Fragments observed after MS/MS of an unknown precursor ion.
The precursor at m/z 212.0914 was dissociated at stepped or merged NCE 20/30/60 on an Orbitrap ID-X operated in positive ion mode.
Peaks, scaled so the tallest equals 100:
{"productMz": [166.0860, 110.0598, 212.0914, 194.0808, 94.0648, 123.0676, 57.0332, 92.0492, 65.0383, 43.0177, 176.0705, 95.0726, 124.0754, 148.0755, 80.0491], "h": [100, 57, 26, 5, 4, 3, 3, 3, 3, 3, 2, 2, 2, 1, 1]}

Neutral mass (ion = [M+H]+): 212.0914 - 1.0073 = 211.0841 Da.
5 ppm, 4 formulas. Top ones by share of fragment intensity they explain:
C8H15F2NOS -0.6 ppm, 7%
C10H13NO4 -1.6 ppm, 99%
C11H14FNS +4.9 ppm, 7%
The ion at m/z 166.0860 discriminates the candidates: C10H13NO4 gives C9H12NO2+, while C11H14FNS offers no subformula.
We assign C10H13NO4, which fits the MS/MS peaks best (-1.6 ppm; RDBE = 5).
Working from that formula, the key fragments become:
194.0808 C10H12NO3+, loss of water (H2O)
166.0860 C9H12NO2+, loss of formic acid (or H2O + CO) (CH2O2)
123.0676 C7H9NO+, loss of C3H5O3
110.0598 C6H8NO+, loss of C4H6O3
94.0648 C6H8N+, loss of C4H6O4
Annotated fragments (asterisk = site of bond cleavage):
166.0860 *C(C)(O)Cn1c(C)cccc1=O
123.0676 *Cn1c(C)cccc1=O
110.0598 *n1c(C)cccc1=O
We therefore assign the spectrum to Cc1cccc(=O)n1CC(C)(O)C(=O)O, a compound of formula C10H13NO4.
